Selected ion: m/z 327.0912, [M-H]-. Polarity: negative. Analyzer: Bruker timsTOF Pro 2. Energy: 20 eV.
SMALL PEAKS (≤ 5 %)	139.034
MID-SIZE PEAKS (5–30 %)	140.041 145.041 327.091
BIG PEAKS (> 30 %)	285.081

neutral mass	328.0994
candidate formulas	C16H16N4O2S (-2.8 ppm), C8H18ClFN8OS (-3.7 ppm), C15H21Cl2F3 (+3.8 ppm), C12H17F4N2O2P (+6.4 ppm), C11H16N6O4S (+9.5 ppm); 69 CHNOPSFCl formulas within 10 ppm
formula	C16H16N4O2S
smiles	CCCc1cnc(NC(=O)c2ccccc2-c2nnc(C)o2)s1
name	2-(5-methyl-1,3,4-oxadiazol-2-yl)-N-(5-propyl-1,3-thiazol-2-yl)benzamide
